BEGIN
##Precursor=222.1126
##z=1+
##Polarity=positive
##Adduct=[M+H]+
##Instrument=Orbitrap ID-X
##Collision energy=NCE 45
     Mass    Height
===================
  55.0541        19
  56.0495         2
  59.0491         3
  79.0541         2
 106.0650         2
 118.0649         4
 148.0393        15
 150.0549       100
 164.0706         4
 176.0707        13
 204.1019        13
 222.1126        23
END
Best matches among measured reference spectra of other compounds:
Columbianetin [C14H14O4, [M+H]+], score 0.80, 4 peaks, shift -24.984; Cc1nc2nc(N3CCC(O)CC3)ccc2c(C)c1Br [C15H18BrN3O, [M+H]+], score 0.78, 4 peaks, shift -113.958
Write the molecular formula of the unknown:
C12H15NO3
State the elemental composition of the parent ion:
C12H16NO3+
Observed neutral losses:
H2O (water) to 204.1019
Detected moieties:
carboxylic acid; alcohol; aniline nitrogen; benzene ring; piperidine
Can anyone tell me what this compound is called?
4-(4-hydroxypiperidin-1-yl)benzoic acid
Structure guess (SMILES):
O=C(O)c1ccc(N2CCC(O)CC2)cc1
